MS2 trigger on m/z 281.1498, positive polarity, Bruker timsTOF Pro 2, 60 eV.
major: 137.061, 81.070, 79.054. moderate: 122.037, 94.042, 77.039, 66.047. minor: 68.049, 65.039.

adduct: [M+H]+
neutral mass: 280.1423
precursor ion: C14H21N2O4+
fragments: 137.061 C8H9O2+, 122.037 C7H6O2+, 94.042 C6H6O+, 81.070 C6H9+, 79.054 C6H7+, 77.039 C6H5+, 66.047 C5H6+, 65.039 C5H5+
formula: C14H20N2O4
rdbe: 6
groups: amide; alcohol; piperazine; furan
smiles: CCc1oc(C(=O)N2CCN(C(=O)CO)CC2)cc1C
